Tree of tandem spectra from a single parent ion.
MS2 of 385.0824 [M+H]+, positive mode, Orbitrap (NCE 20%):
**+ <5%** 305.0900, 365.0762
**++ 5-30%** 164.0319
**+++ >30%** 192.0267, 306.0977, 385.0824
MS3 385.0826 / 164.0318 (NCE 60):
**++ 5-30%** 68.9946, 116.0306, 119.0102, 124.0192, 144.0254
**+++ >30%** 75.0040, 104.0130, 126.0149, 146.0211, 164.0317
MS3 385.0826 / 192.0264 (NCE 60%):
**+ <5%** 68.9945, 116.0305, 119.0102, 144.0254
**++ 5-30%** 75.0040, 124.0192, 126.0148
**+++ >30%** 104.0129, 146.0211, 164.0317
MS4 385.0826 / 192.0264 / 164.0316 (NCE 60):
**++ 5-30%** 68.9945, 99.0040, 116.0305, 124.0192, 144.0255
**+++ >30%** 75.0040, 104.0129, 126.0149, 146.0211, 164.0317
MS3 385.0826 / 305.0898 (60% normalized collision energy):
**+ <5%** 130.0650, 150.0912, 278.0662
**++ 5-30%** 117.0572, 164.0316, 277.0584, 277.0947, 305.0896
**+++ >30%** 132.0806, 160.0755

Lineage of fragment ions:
C17H16F3N2O3S+, minus CH4O2S gives C16H12F3N2O+
What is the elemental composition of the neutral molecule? C17H15F3N2O3S
Give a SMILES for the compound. CS(=O)(=O)c1ccc2c(c1)N(C(=O)c1ccc(C(F)(F)F)cn1)CCC2
